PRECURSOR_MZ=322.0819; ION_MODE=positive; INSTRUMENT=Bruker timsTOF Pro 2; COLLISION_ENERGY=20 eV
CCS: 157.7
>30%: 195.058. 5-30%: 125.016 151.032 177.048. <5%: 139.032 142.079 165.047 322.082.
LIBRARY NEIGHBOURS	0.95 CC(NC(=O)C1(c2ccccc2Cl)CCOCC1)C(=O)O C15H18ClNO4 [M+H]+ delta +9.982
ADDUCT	[M+H]+
CANDIDATE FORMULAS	C14H15ClF3NO2 (+0.9 ppm), C13H18F2NO2PS (-5.5 ppm), C14H21Cl2NOS (+7.9 ppm), C11H19ClF3NO2S (-9.6 ppm); 73 CHNOPSFCl formulas within 10 ppm
FORMULA	C14H15ClF3NO2
PRECURSOR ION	C14H16ClF3NO2+
SMILES	O=C(NCC(F)(F)F)C1(c2ccccc2Cl)CCOCC1
